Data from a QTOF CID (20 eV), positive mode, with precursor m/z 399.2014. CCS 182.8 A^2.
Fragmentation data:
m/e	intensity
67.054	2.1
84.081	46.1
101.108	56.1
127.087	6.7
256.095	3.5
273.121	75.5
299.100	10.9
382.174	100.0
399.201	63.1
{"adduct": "[M+H]+", "neutral_mass": "398.1930", "precursor_ion": "C19H26F3N4O2+", "fragments": "382.174 C19H23F3N3O2+, 299.100 C14H14F3N2O2+, 273.121 C13H16F3N2O+, 101.108 C5H13N2+, 84.081 C5H10N+", "neutral_losses": "H3N (ammonia) to 382.174", "diagnostic_ions": "84.081 = tetrahydropyridinium (piperidine type)", "formula": "C19H25F3N4O2", "rdbe": "8", "groups": "amide; primary amine; urea; benzene ring; piperidine; trifluoromethyl", "smiles": "C1CC1C(N)CNC(=O)NC1CCN(C(=O)c2ccccc2C(F)(F)F)CC1", "name": "3-(2-amino-2-cyclopropylethyl)-1-{1-[2-(trifluoromethyl)benzoyl]piperidin-4-yl}urea"}
